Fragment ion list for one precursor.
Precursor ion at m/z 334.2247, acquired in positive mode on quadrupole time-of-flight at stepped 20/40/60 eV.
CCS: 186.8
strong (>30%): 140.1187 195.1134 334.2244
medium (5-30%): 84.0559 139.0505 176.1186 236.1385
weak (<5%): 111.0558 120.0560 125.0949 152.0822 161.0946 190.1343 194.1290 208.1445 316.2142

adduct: [M+H]+
formula: C17H27N5O2
smiles: CC(C)(C)c1noc(CCCC(=O)Nc2cc(C(C)(C)C)n[nH]2)n1
